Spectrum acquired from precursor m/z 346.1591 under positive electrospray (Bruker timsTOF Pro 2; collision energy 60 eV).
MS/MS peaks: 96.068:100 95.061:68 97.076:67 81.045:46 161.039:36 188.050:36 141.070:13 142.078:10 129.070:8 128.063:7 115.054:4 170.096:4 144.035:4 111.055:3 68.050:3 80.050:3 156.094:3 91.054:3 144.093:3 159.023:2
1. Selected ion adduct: [M+H]+
2. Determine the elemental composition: C18H23N3O2S
3. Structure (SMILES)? Cc1cccc(C2=CCN(S(=O)(=O)c3c(C)cnn3C)CC2)c1C
